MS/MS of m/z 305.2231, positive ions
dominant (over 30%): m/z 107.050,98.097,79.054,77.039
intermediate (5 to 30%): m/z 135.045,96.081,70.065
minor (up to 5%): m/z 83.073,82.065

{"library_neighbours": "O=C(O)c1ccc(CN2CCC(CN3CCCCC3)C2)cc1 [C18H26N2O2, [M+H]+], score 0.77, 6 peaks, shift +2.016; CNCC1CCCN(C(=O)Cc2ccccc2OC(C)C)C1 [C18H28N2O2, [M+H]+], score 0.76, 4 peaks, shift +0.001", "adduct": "[M+H]+", "neutral_mass": "304.2151", "formula": "C18H28N2O2", "precursor_ion": "C18H29N2O2+", "diagnostic_ions": "77.039 = phenyl", "smiles": "c1cccc(OC(C)C)c1CC(=O)N(C)C1CCN(C)CC1", "name": "N-methyl-N-(1-methylpiperidin-4-yl)-2-[2-(propan-2-yloxy)phenyl]acetamide", "instrument": "Bruker timsTOF Pro 2", "collision_energy": "60 eV", "ccs": "174.6"}
